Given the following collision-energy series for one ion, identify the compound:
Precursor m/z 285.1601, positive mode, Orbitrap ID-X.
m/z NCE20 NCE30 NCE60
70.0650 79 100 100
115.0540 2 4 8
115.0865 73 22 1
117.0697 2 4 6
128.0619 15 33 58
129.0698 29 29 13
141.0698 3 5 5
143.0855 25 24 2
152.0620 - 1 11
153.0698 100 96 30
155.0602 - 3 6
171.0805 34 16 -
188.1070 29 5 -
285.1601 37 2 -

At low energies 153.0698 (C12H9+) dominates the spectrum; 70.0650 (C4H8N+) does so at high energies.
{"adduct": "[M+H]+", "fragments": "188.1070 C12H14NO+; 171.0805 C12H11O+; 153.0698 C12H9+; 152.0620 C12H8+; 143.0855 C11H11+; 129.0698 C10H9+; 128.0619 C10H8+; 115.0865 C5H11N2O+", "formula": "C17H20N2O2", "smiles": "C#CCOC1Cc2ccccc2C1NC(=O)C1CCCN1"}
